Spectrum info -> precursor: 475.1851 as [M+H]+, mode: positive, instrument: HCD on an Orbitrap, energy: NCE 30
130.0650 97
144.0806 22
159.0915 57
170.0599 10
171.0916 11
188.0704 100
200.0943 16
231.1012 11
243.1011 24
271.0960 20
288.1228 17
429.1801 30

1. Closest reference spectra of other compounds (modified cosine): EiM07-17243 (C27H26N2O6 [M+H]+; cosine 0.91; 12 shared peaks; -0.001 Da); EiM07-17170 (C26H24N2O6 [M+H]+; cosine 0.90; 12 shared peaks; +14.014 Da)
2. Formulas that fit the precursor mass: C21H32F5O2PS (-0.5 ppm), C23H28ClFN6S (+2.0 ppm), C16H30F3N6O3PS (-2.4 ppm), C27H26N2O6 (-2.7 ppm), C16H28F6N2O7 (-4.7 ppm); 139 CHNOPSFCl formulas within 5 ppm
3. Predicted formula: C27H26N2O6
4. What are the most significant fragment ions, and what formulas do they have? 188.0704 C11H10NO2+, 159.0915 C10H11N2+, 130.0650 C9H8N+
5. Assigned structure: Cc1cc(OCC(=O)NC(Cc2c[nH]c3ccccc23)C(=O)O)c2c3c(c(=O)oc2c1)CCCC3
6. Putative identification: EiM07-17269
